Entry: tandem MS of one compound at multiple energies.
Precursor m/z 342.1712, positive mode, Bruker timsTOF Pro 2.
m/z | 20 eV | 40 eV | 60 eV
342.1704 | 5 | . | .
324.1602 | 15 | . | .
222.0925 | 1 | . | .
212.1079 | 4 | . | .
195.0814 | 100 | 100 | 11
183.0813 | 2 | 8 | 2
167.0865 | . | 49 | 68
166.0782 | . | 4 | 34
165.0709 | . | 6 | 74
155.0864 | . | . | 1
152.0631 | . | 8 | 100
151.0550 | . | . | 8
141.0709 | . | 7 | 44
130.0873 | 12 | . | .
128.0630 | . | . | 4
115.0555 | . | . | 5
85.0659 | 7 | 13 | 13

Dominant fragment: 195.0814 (C14H11O+) at low energy, 152.0631 (C12H8+) at high energy.
1. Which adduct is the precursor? [M+H]+
2. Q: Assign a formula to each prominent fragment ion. 324.1602 C20H22NO3+, 195.0814 C14H11O+, 167.0865 C13H11+, 166.0782 C13H10+, 165.0709 C13H9+, 152.0631 C12H8+, 141.0709 C11H9+, 130.0873 C6H12NO2+
3. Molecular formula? C20H23NO4
4. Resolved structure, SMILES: O=C(O)C(CNC(=O)C1CCCCO1)Cc1ccc2ccccc2c1
